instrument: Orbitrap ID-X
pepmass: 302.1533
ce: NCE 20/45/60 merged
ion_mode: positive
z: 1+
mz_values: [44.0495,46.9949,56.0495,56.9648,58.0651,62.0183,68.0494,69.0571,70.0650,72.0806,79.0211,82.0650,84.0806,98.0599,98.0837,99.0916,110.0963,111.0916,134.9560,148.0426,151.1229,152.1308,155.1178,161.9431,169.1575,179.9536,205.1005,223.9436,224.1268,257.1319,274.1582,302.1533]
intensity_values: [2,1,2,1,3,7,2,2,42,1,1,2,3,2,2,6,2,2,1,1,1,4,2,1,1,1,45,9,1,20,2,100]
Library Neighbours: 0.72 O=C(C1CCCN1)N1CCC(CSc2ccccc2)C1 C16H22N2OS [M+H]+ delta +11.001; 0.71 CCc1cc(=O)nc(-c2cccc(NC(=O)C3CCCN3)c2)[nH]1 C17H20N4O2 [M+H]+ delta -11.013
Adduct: [M+H]+
Candidate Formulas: C13H23N3O3S (0.0 ppm), C11H25FNO5P (+1.9 ppm), C8H18F3N7O2 (-4.6 ppm); 14 CHNOPSFCl formulas within 5 ppm
Formula: C13H23N3O3S
Fragments: 257.1319 C12H21N2O2S+; 205.1005 C8H17N2O2S+; 70.0650 C4H8N+
Diagnostic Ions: 84.0806 = tetrahydropyridinium (piperidine type)
Smiles: O=C1NCCCC1N1CCCN(S(=O)(=O)C2CC2)CC1
